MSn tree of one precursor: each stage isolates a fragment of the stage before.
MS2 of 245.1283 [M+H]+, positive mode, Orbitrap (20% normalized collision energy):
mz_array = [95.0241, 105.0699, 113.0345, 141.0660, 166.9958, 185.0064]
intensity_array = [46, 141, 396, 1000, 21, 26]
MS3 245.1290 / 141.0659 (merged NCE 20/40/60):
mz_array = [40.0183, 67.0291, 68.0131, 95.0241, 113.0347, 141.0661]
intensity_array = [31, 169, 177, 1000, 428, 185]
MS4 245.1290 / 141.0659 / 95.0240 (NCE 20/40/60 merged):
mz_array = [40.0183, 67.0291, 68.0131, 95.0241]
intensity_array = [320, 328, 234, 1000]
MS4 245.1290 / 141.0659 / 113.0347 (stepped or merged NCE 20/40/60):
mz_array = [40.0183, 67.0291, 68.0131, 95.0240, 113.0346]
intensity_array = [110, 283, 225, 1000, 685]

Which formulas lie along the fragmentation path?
C14H17N2O2+, minus C8H8 gives C6H9N2O2+, minus C2H6O gives C4H3N2O+
C14H17N2O2+, minus C8H8 gives C6H9N2O2+, minus C2H4 gives C4H5N2O2+
Formula: C14H16N2O2
Class: Organoheterocyclic compounds > Azoles > Imidazoles
Name: Etomidate
Smiles: CCOC(=O)c1cncn1C(C)c1ccccc1
